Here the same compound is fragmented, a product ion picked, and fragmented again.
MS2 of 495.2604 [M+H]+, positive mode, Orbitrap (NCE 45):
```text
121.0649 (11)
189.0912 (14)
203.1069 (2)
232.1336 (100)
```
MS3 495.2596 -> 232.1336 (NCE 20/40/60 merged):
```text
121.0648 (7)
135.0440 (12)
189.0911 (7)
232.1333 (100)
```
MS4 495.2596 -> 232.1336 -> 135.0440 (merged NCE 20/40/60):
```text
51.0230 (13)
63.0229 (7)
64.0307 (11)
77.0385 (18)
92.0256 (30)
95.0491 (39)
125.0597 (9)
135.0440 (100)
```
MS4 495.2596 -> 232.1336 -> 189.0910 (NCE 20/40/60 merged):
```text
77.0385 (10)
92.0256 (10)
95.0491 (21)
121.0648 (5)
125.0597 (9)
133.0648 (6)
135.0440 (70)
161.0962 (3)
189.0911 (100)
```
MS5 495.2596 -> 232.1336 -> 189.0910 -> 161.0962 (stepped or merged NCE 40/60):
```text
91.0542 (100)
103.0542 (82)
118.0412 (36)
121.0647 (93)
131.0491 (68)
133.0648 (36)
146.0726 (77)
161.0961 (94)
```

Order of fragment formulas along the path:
C27H35N4O5+ -(C13H17N3O3)-> C14H18NO2+ -(C6H11N)-> C8H7O2+
C27H35N4O5+ -(C13H17N3O3)-> C14H18NO2+ -(C2H5N)-> C12H13O2+ -(CO)-> C11H13O+
What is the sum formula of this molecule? C27H34N4O5. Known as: NVP-TNKS656. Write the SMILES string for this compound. COc1ccc(C(=O)C2CCN(CC(=O)N(Cc3nc4c(c(=O)[nH]3)COCC4)CC3CC3)CC2)cc1.
